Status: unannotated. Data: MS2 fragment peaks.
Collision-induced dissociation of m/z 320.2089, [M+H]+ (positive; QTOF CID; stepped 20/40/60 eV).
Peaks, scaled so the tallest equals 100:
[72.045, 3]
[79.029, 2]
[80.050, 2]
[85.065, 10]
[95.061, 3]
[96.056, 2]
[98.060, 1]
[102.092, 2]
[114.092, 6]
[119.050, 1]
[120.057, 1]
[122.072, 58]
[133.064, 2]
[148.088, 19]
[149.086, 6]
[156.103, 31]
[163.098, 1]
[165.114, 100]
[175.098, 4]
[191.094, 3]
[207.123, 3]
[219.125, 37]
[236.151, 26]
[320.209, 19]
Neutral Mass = 319.2008
Precursor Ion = C16H26N5O2+
Fragments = 219.125 C11H15N4O+; 165.114 C8H13N4+; 122.072 C6H8N3+
Formula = C16H25N5O2
Rdbe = 7
Groups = amide, aniline nitrogen, piperazine, pyrimidine
Smiles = C(=O)(CC(C)C)NCCC(=O)N1CCN(c2ncccn2)CC1
